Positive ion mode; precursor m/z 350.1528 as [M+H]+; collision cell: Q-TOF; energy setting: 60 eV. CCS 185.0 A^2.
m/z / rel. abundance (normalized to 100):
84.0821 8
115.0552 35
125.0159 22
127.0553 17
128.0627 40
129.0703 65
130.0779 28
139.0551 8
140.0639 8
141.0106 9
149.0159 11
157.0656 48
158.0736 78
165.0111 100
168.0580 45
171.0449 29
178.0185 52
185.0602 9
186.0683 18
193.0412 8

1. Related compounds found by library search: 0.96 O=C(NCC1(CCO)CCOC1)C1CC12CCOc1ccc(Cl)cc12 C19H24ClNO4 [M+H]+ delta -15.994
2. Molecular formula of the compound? C19H24ClNO3
3. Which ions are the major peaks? 178.0185 C10H7ClO+; 171.0449 C11H7O2+; 165.0111 C9H6ClO+; 157.0656 C11H9O+; 130.0779 C10H10+; 129.0703 C10H9+; 128.0627 C10H8+; 115.0552 C9H7+
4. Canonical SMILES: C12(CCOc3ccc(Cl)cc31)CC2C(=O)N1CCC(OCC)CC1
5. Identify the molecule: 1-{[(3'R,4S)-6-chloro-2,3-dihydrospiro[1-benzopyran-4,1'-cyclopropan]-3'-yl]carbonyl}-4-ethoxypiperidine
